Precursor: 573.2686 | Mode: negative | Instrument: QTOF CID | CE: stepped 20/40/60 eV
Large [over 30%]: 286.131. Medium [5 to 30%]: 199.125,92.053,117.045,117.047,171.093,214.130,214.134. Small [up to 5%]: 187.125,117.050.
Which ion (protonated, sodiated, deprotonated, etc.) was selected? [2M-H]-
Computed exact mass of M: 287.1382
Empirical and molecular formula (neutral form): C14H17N5O2
Double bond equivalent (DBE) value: 9
Write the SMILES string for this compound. O=C(O)C1CCCCN1Cc1nnnn1-c1ccccc1
Any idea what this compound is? 1-[(1-phenyl-1H-1,2,3,4-tetrazol-5-yl)methyl]piperidine-2-carboxylic acid
